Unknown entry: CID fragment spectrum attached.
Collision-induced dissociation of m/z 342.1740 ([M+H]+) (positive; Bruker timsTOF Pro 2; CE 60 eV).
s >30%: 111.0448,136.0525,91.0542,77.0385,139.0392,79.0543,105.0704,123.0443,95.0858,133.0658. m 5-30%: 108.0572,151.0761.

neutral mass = 341.1661
precursor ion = C17H28NO4S+
fragments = 105.0704 C8H9+, 79.0543 C6H7+, 77.0385 C6H5+
diagnostic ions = 77.0385 = phenyl
formula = C17H27NO4S
rdbe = 5
groups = sulfonamide, benzene ring, piperidine
smiles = O(CC)c1cc(S(=O)(=O)N2CCC(C)CC2)c(OCC)cc1C
name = 1-(2,5-diethoxy-4-methylbenzenesulfonyl)-4-methylpiperidine
